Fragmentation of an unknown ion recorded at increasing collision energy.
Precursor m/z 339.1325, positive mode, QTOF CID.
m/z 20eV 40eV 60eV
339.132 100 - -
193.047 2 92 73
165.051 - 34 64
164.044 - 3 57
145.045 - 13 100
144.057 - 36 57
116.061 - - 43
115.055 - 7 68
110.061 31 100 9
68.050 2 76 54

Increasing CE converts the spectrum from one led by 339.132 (C17H18F3N2O2+) to one led by 145.045 (C10H6F+).
Adduct	[M+H]+
Formula	C17H17F3N2O2
Smiles	Cc1noc(C)c1CNC(=O)C1CC1c1ccccc1C(F)(F)F
Name	N-[(3,5-dimethyl-1,2-oxazol-4-yl)methyl]-2-[2-(trifluoromethyl)phenyl]cyclopropane-1-carboxamide
